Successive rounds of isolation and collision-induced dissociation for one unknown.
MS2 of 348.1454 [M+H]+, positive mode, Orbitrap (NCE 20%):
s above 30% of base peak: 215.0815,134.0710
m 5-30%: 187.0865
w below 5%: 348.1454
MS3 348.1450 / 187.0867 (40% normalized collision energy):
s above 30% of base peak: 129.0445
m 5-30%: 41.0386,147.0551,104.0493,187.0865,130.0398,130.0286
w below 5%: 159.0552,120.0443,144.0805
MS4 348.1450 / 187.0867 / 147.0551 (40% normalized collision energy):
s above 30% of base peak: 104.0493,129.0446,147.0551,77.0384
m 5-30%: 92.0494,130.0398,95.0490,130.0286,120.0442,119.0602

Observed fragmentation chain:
C19H18N5O2+, minus C8H7N3O gives C11H11N2O+, minus C3H4 gives C8H7N2O+
formula	C19H17N5O2
smiles	CCC(C(=O)Nc1nc2ccccc2[nH]1)n1cnc2ccccc2c1=O
